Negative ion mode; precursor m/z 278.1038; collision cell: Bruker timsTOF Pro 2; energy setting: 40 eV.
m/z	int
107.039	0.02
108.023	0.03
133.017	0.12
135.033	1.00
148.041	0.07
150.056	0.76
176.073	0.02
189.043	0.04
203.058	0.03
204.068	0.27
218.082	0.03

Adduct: [M-H]-
Candidate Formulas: C14H17NO5 (+1.4 ppm), C12H19F2NO2S (+2.2 ppm), C13H18N3O2P (-9.3 ppm); 17 CHNOPSFCl formulas within 10 ppm
Formula: C14H17NO5
Fragments: 204.068 C11H10NO3-, 189.043 C10H7NO3-, 150.056 C8H8NO2-, 148.041 C8H6NO2-
Smiles: COc1ccc(CNC(=O)C2(C(=O)O)CC2)cc1OC
